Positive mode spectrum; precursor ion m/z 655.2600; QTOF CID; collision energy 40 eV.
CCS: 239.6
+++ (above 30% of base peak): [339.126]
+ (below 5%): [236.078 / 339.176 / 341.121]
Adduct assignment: [2M+Na]+. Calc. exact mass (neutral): 316.1358. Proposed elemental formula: C16H20N4OS. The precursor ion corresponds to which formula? C32H40N8NaO2S2+.
